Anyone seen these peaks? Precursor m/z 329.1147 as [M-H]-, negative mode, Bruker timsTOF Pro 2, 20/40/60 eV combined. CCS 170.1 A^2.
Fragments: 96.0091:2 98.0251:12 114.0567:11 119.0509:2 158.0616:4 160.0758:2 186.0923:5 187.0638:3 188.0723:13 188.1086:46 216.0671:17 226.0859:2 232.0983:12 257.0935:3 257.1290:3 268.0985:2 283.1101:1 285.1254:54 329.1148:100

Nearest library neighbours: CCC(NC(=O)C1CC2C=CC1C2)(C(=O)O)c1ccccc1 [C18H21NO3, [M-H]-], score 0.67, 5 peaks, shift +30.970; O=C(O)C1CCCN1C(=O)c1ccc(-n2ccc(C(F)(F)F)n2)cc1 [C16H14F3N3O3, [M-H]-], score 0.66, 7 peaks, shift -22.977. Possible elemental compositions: C17H18N2O5 (+1.2 ppm), C10H15F5N6O (-2.3 ppm), C12H27ClN2O2S2 (+5.2 ppm); 64 CHNOPSFCl formulas within 10 ppm. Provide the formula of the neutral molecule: C17H18N2O5. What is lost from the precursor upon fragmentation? CO2 (carbon dioxide) to 285.1254. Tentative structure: O=C1CC(Cc2ccc(C(=O)N3CCCC3C(=O)O)cc2)C(=O)N1.
